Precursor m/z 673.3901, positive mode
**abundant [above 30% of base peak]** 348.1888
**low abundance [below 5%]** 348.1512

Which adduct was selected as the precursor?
[2M+Na]+
Exact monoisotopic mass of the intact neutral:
325.2002
MolecularFormula:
C16H27N3O4
Instrument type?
Bruker timsTOF Pro 2
CE:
20 eV
CCS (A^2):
245.9
